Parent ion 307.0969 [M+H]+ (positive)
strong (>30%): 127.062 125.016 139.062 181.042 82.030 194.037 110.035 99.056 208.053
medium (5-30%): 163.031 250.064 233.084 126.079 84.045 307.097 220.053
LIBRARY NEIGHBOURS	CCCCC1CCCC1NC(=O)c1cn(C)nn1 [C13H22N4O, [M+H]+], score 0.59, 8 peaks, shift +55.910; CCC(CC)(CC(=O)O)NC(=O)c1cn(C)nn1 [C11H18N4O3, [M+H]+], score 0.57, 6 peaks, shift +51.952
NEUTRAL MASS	306.0884
CANDIDATE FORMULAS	C13H20Cl2N2O2 (-1.8 ppm), C14H15ClN4O2 (+4.1 ppm), C17H19FS2 (-5.2 ppm), C14H23ClOS2 (+5.7 ppm); 62 CHNOPSFCl formulas within 10 ppm
FORMULA	C14H15ClN4O2
SMILES	Cn1cc(C(=O)N2CCC(O)C2c2ccc(Cl)cc2)nn1
INSTRUMENT	Bruker timsTOF Pro 2
COLLISION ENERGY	20 eV
